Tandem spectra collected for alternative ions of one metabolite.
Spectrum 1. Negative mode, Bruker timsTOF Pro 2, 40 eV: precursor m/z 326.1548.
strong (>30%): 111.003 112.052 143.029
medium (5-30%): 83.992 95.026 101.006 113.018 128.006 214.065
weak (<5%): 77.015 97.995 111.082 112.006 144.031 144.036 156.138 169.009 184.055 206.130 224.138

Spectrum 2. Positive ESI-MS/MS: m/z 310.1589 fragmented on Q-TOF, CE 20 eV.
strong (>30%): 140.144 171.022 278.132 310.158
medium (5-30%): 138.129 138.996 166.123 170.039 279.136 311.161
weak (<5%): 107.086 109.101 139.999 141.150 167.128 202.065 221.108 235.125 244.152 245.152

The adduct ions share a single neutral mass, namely 327.1621 from 326.1548 as [M-H]-, 327.1622 from 310.1589 as [M+H-H2O]+.
formula: C15H25N3O3S
fragments: from the [M-H]- precursor, 214.065 C8H12N3O2S-; 143.029 C5H7N2OS-; 111.003 C4H3N2S-; 95.026 C4H3N2O-; 83.992 C3H2NS-
smiles: COCc1csc(NC(=O)N(C)CC2(O)CCCCCC2)n1
